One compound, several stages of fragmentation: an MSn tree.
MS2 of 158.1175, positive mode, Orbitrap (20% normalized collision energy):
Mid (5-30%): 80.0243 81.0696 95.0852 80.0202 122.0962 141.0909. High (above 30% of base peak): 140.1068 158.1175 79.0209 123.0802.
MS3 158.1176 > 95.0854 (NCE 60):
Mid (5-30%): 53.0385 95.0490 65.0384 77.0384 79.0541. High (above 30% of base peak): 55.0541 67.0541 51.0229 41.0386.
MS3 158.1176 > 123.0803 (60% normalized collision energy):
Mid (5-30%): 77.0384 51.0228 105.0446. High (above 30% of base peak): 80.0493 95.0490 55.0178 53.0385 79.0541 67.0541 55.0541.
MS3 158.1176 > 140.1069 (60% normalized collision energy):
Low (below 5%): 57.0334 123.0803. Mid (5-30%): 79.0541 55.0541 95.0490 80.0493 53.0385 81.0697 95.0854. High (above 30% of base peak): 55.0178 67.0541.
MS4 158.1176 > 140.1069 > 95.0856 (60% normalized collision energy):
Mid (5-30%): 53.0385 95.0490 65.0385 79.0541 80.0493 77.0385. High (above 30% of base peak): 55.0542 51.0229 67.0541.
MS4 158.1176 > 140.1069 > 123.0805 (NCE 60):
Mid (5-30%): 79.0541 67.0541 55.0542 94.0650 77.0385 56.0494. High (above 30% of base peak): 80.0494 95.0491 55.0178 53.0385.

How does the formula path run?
C8H16NO2+ -(CH5NO2)-> C7H11+
C8H16NO2+ -(H5NO)-> C8H11O+
C8H16NO2+ -(H2O)-> C8H14NO+ -(CH3NO)-> C7H11+
C8H16NO2+ -(H2O)-> C8H14NO+ -(H3N)-> C8H11O+
ADDUCT: [M+H]+
FORMULA: C8H15NO2
SMILES: NCC1(CC(=O)O)CCCC1
NAME: Gababutin
